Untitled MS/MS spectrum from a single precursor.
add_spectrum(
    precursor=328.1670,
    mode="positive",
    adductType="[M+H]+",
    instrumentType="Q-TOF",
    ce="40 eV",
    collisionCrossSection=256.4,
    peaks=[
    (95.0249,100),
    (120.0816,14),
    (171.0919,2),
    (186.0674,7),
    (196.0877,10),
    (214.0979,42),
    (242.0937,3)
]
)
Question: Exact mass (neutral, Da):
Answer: 327.1583
Question: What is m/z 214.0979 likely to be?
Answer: C12H12N3O+
Question: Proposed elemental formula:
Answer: C18H21N3O3
Question: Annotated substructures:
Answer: carboxylic acid, amide, benzene ring, pyrazole
Question: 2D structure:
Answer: CC(C(=O)O)c1cccc(NC(=O)c2ccnn2C2CCCC2)c1
